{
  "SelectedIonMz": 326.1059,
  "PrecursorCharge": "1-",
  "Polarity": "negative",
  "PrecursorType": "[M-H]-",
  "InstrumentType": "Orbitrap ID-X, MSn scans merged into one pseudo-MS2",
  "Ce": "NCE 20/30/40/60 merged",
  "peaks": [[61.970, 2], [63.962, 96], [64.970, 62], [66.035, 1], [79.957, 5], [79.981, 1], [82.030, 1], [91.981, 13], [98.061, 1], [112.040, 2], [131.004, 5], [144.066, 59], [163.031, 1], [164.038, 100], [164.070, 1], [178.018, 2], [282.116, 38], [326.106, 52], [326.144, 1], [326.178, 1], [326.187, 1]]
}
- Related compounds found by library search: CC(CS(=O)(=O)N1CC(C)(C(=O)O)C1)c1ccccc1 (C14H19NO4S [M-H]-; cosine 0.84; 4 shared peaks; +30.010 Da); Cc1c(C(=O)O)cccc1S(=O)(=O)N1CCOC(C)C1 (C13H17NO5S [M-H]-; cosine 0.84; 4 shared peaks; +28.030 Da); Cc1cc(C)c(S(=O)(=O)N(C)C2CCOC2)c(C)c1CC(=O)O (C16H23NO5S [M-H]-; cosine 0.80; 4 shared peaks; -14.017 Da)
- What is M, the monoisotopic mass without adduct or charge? 327.1140
- What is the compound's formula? C15H21NO5S
- Major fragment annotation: 282.116 C14H20NO3S-; 164.038 C5H10NO3S-; 144.066 C6H10NO3-; 64.970 HO2S-; 63.962 O2S-
- Canonical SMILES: COC1(C(=O)O)CCN(S(=O)(=O)Cc2c(C)cccc2C)C1
